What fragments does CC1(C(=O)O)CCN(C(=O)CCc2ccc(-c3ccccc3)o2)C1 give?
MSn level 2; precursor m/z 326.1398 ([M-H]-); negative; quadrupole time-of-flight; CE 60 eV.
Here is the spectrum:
strong (>30%): 93.035 128.073 169.066 171.082
medium (5-30%): 119.050 129.069 143.050 143.089 156.059
weak (<5%): 77.039 117.034 141.071 170.075
Collision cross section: 187.0
